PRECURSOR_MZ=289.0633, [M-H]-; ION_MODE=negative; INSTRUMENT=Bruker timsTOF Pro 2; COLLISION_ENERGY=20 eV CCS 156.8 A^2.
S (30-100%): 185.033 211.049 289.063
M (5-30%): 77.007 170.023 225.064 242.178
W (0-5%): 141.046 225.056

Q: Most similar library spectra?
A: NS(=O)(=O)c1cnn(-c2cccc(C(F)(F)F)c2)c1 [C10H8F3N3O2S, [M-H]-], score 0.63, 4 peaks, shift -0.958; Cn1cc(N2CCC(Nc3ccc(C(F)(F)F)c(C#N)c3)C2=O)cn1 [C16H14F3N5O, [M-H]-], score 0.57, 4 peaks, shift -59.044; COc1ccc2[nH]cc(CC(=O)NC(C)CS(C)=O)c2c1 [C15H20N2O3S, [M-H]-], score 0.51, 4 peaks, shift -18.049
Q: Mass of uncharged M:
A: 290.0701
Q: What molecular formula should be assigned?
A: C12H13F3N2OS
Q: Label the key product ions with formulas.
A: 225.064 C11H8F3N2-; 211.049 C10H6F3N2-; 185.033 C8H4F3N2-; 170.023 C8H3F3N-; 141.046 C9H5N2-; 77.007 C2H5OS-
Q: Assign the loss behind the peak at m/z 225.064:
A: CH4OS
Q: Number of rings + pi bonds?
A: 6
Q: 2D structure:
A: CC(CS(C)=O)Nc1cc(C#N)ccc1C(F)(F)F
Q: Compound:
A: 3-[(1-methanesulfinylpropan-2-yl)amino]-4-(trifluoromethyl)benzonitrile
